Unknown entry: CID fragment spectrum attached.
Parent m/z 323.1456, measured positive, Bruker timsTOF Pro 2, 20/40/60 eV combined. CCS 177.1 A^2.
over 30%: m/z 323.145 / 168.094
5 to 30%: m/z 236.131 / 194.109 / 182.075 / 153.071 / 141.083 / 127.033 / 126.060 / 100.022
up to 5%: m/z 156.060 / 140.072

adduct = [M+H]+
formula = C14H19FN6S
smiles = CCc1nsc(N2CCN(c3ncnc(CC)c3F)CC2)n1
